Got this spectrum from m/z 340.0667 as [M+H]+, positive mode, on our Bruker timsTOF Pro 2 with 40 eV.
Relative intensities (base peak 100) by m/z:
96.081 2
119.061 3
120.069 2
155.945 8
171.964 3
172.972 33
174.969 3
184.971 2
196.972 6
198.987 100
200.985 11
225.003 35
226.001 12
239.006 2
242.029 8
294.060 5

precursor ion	C14H19BrN3O2+
neutral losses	CH2O2 (formic acid (or H2O + CO)) to 294.060
formula	C14H18BrN3O2
smiles	O=C(O)C(C1CC1)N1CCN(c2ccc(Br)cn2)CC1
